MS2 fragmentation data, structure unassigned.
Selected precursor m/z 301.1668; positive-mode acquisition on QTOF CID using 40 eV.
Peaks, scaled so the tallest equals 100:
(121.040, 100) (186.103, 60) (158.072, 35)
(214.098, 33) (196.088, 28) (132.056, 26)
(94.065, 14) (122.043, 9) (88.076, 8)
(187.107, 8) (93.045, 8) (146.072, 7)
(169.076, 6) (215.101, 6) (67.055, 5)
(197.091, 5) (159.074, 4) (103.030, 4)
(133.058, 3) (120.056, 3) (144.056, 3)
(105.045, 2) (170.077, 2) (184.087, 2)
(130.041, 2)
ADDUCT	[M+H]+
NEUTRAL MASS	300.1586
PRECURSOR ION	C16H21N4O2+
FRAGMENTS	214.098 C12H12N3O+; 196.088 C12H10N3+; 186.103 C11H12N3+; 158.072 C9H8N3+; 132.056 C7H6N3+
NEUTRAL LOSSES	C4H9NO (morpholine) to 214.098
FORMULA	C16H20N4O2
RDBE	9
GROUPS	amide, aniline nitrogen, nitrile, pyridine, piperidine, morpholine
SMILES	N#Cc1cccnc1N1CCCC(C(=O)N2CCOCC2)C1
